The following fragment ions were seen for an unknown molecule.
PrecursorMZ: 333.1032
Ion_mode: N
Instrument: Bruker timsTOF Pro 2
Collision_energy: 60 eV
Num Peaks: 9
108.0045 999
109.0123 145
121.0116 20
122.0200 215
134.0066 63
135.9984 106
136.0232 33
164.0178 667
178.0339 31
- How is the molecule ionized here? [M-H]-
- PRECURSOR_FORMULA: C15H17N4O3S-
- Precursor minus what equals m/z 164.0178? C7H11N3O2
- Which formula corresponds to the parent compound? C15H18N4O3S
- Substructures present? amide, thioether, benzene ring
- Putative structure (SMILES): CC(=O)NCCNC(=O)c1ccc(SCc2nc(C)no2)cc1
